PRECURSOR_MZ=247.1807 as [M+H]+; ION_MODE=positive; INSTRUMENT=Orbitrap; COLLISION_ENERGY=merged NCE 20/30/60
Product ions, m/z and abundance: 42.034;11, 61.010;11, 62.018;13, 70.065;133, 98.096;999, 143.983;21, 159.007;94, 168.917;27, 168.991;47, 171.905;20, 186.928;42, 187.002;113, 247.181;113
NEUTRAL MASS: 246.1732
PRECURSOR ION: C15H23N2O+
FORMULA: C15H22N2O
RDBE: 6
SMILES: c1ccc(C)c(NC(=O)C2CCCCN2C)c1C
NAME: mepivacaine
